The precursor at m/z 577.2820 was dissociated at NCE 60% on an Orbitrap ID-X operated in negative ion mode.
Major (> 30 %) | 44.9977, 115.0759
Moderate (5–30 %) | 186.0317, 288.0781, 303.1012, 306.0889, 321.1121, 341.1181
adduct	[M+HCOO]-
neutral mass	532.2836
formula	C30H41FO7
fragments	115.0759 C6H11O2-; 44.9977 CHO2-
class	Steroids and steroid derivatives / Pregnane steroids
smiles	CC(C)(C)CC(=O)OCC(=O)C12OC(C)(C)OC1CC1C3CCC4=CC(=O)C=CC4(C)C3(F)C(O)CC12C
name	Triamcinolone hexacetonide
